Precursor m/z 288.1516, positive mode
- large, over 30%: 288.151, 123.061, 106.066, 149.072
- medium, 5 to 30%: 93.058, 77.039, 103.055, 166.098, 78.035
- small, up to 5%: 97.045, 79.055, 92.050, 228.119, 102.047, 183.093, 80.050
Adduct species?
[M+H]+
What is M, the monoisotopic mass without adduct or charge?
287.1434
Formula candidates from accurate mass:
C8H20ClF2N7 (+2.2 ppm), C16H18FN3O (+3.2 ppm), C11H24F2NO3P (-6.5 ppm), C19H17N3 (+7.2 ppm); 16 CHNOPSFCl formulas within 10 ppm
Assigned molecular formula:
C16H18FN3O
Peak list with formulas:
149.072 C8H9N2O+; 123.061 C8H8F+; 106.066 C7H8N+
Connectivity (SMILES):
Cc1ccc(CNC(=O)NCCc2cccnc2)cc1F
Which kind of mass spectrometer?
Bruker timsTOF Pro 2
Which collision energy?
20/40/60 eV combined
Collision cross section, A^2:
158.9
